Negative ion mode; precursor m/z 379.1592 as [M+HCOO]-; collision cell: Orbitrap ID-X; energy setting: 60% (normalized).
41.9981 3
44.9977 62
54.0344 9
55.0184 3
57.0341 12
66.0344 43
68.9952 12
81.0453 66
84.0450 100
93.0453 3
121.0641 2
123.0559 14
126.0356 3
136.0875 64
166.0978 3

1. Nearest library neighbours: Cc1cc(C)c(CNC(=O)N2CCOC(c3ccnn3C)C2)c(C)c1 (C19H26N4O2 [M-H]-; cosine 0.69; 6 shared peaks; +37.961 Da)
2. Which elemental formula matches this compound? C14H21F3N4O2
3. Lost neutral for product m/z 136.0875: C8H12F3NO4
4. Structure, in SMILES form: CC(C)C(NC(=O)N1CCOC(c2ccnn2C)C1)C(F)(F)F
